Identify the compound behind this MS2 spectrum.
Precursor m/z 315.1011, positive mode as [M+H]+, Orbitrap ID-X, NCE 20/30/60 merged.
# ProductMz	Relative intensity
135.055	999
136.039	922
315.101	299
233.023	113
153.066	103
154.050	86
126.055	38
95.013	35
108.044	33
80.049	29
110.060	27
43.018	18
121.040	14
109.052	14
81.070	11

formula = C13H18N2O5S
groups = amide, sulfonamide, pyridine
smiles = Cn1cc(C(=O)NS(=O)(=O)CC2CCCCO2)ccc1=O
name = 1-methyl-N-[(oxan-2-yl)methanesulfonyl]-6-oxo-1,6-dihydropyridine-3-carboxamide
